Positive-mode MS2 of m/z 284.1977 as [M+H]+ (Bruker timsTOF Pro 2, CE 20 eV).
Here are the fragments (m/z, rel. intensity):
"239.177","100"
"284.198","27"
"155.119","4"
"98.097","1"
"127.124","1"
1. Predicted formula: C14H25N3O3
2. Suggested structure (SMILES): CC1(C(N)=O)CCCCN1CC(=O)NC1CCOCC1
